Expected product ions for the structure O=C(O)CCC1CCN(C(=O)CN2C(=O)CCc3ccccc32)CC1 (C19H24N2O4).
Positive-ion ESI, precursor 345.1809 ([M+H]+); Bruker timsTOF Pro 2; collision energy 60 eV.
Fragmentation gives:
105.0706,4 <C8H9+>
115.0553,9 <C9H7+>
117.0582,24 <C8H7N+>
130.0665,4 <C9H8N+>
131.0739,3 <C9H9N+>
132.0816,100 <C9H10N+>
160.0768,4 <C10H10NO+>
Collision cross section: 183.8
